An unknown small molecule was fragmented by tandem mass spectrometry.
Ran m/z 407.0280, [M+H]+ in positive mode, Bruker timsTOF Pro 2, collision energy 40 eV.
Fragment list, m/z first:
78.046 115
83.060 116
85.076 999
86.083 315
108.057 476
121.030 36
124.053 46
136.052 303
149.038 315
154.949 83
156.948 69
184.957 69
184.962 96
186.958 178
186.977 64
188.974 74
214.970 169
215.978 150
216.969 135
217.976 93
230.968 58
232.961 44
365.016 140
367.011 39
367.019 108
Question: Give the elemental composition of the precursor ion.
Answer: C14H20BrN2O5S+
Question: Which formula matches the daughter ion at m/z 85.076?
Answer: C4H9N2+
Question: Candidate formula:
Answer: C14H19BrN2O5S
Question: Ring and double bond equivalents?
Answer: 6
Question: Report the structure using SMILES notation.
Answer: COc1cc(S(=O)(=O)N2CCN(C(C)=O)CC2)c(OC)cc1Br
